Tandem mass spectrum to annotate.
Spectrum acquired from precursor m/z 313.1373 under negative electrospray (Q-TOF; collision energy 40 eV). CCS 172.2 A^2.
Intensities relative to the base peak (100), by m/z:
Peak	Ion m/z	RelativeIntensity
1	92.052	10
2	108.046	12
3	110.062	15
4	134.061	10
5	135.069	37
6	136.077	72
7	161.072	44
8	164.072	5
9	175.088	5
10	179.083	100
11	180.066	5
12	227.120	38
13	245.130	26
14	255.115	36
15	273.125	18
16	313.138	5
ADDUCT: [M-H]-
PRECURSOR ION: C15H19F2N2O3-
FORMULA: C15H20F2N2O3
RDBE: 6
GROUPS: amide; phenol; alcohol; pyridine; piperidine
NAME: 3-[4-(difluoromethyl)-4-hydroxypiperidine-1-carbonyl]-6-ethyl-5-methylpyridin-2-ol
SMILES: CCc1nc(O)c(C(=O)N2CCC(O)(C(F)F)CC2)cc1C
